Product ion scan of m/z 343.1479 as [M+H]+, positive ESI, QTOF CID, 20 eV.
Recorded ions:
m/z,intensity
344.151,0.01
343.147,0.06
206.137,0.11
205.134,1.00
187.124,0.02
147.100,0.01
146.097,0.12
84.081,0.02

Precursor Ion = C19H23N2O2S+
Formula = C19H22N2O2S
Groups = amide; lactam; benzene ring; thiophene
Smiles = CN(C(=O)CCc1ccsc1)C1CCCN(c2ccccc2)C1=O
